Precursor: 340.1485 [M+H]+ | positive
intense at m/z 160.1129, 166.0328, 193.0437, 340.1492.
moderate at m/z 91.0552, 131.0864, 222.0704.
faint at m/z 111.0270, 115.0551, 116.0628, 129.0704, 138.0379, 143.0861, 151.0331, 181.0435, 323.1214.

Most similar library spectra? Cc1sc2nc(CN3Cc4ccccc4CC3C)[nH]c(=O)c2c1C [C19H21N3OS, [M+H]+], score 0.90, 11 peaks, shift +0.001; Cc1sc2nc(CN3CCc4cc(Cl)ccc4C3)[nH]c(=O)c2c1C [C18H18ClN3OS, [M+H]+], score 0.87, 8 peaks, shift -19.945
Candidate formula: C19H21N3OS
Key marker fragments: 91.0552 = benzyl/tropylium
Q: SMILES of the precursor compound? Cc1sc2nc(CN3CCc4ccccc4C3C)[nH]c(=O)c2c1C
MS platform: Bruker timsTOF Pro 2
CE: stepped 20/40/60 eV
CCS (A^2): 183.7
